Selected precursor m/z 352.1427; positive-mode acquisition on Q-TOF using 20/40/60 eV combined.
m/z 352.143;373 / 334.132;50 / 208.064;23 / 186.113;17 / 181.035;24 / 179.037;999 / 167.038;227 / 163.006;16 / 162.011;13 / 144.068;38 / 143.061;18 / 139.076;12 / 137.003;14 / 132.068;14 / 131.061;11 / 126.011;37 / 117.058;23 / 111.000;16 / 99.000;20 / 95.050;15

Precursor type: [M+H]+. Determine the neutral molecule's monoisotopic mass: 351.1350. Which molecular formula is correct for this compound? C17H22ClN3O3. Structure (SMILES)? Cn1c(CNCC(C(=O)O)C2CCOCC2)nc2ccc(Cl)cc21.
